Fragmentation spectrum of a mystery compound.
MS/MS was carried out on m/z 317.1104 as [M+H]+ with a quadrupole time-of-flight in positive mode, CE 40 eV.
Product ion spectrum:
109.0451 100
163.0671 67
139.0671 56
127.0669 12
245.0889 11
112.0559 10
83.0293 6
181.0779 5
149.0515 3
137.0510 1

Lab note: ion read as [M+H]+, so M = 317.1104 - 1.0073 = 316.1031 Da.
Formula: C17H14F2N2O2, +2.5 ppm, RDBE 11 (one of 60 candidates at 10 ppm).
Reading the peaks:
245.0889 C14H11F2N2+, loss of C3H4O2
163.0671 C9H8FN2+, loss of C8H7FO2
139.0671 C7H8FN2+, loss of C10H7FO2
112.0559 C6H7FN+, loss of C11H8FNO2
109.0451 C7H6F+, loss of C10H9FN2O2; fluorobenzyl
Substructure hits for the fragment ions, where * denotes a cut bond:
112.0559 *Nc1cc(F)ccc1*
109.0451 *Cc1cccc(F)c1
Record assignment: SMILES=O=C1CCN(C(=O)Cc2cccc(F)c2)c2ccc(F)cc2N1; formula=C17H14F2N2O2
